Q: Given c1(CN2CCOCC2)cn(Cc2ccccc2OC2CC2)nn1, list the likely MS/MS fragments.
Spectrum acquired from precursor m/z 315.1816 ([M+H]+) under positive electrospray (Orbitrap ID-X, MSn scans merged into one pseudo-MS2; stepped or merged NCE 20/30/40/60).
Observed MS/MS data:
strong (>30%): 91.0542 [C7H7+] 147.0803 [C10H11O+] 107.0490 [C7H7O+] 65.0385 [C5H5+] 119.0854 [C9H11+]
medium (5-30%): 95.0491 [C6H7O+] 77.0385 [C6H5+] 51.0229 [C4H3+]
